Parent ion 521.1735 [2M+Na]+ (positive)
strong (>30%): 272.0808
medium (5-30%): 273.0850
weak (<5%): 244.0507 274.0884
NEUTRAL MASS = 249.0914
FORMULA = C12H12FN3O2
FRAGMENTS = 272.0808 C12H12FN3NaO2+
INSTRUMENT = Bruker timsTOF Pro 2
COLLISION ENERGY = 40 eV
CCS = 234.0
